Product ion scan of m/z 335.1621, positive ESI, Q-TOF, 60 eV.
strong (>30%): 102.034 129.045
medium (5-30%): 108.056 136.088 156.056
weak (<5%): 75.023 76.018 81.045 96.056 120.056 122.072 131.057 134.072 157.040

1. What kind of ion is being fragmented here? [M+H]+
2. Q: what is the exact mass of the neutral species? 334.1542
3. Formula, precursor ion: C18H19N6O+
4. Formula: C18H18N6O
5. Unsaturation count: 13
6. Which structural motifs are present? amide; benzene ring
7. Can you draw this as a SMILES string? c1ccnnc1N1CCCN(C(=O)c2cnc3ccccc3n2)CC1
